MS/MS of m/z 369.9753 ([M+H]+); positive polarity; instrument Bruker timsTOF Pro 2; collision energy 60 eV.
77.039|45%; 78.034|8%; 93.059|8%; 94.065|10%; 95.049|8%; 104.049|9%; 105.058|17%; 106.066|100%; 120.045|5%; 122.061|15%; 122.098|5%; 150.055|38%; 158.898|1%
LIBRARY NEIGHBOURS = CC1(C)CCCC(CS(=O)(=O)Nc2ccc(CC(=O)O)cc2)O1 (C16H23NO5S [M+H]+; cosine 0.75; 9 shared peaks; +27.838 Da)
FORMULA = C14H12BrNO4S
FRAGMENTS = 150.055 C8H8NO2+; 106.066 C7H8N+; 77.039 C6H5+
DIAGNOSTIC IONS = 77.039 = phenyl
SMILES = Cc1cc(C(=O)O)ccc1NS(=O)(=O)c1cccc(Br)c1
